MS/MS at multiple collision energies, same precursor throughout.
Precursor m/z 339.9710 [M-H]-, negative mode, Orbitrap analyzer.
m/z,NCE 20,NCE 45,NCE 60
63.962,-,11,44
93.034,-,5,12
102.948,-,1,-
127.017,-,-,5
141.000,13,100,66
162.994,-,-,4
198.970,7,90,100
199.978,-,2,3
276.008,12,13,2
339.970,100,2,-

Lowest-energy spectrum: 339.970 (C13H8Cl2N3O2S-) on top. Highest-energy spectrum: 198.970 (C7H3Cl2N3-) on top.
Q: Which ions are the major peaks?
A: 198.970 C7H3Cl2N3-, 63.962 O2S-
Q: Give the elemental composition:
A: C13H9Cl2N3O2S
Q: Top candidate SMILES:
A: O=S(=O)(Nc1nc2cc(Cl)c(Cl)cc2[nH]1)c1ccccc1
